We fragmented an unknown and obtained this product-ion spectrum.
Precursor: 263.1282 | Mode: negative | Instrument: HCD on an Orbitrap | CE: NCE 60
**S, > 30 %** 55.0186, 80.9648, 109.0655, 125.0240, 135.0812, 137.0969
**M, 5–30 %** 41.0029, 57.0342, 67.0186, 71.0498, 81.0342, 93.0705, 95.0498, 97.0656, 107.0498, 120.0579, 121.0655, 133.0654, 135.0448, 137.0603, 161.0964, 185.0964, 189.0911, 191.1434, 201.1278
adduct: [M-H]-
neutral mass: 264.1362
precursor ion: C15H19O4-
fragments: 201.1278 C14H17O-; 191.1434 C13H19O-; 185.0964 C13H13O-
formula: C15H20O4
rdbe: 6
class: Prenol lipids / Terpene lactones
np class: Terpenoids; Sesquiterpenoids
groups: lactone, ketone, alcohol
name: (9E)-11a-hydroxy-3,6,10-trimethyl-6,7,8,11-tetrahydro-4H-cyclodeca[b]furan-2,5-dione
smiles: CC1=CCCC(C)C(=O)CC2=C(C)C(=O)OC2(O)C1
main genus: Curcuma
